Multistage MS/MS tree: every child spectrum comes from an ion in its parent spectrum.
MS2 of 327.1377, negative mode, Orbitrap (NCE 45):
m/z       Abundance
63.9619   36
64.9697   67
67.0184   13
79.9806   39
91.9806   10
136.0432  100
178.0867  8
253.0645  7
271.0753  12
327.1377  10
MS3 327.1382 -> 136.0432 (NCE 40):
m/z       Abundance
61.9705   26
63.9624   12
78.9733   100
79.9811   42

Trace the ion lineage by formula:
C15H23N2O4S- -(C11H13NO2)-> C4H10NO2S-
Which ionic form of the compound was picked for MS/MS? [M-H]-
Determine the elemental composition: C15H24N2O4S
Deduced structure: CCCCS(=O)(=O)NCC1CCN(C(=O)c2ccoc2)CC1
